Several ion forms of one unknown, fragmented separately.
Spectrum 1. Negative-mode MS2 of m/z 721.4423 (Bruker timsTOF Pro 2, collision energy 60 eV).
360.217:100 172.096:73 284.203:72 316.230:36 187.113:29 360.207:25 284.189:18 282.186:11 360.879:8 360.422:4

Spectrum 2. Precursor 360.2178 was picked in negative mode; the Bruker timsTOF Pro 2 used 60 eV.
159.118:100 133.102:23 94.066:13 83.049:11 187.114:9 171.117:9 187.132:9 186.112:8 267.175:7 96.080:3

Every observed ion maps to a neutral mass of 361.2248 from 721.4423 as [2M-H]-, 361.2251 from 360.2178 as [M-H]-.
Formula: C21H31NO4
Fragments: from the [M-H]- precursor, 187.114 C13H15O-, 159.118 C12H15-, 133.102 C10H13-, 94.066 C6H8N-, 83.049 C5H7O-
Smiles: COCC1(C(=O)O)CCCN(C(=O)CCc2ccc(C(C)(C)C)cc2)C1
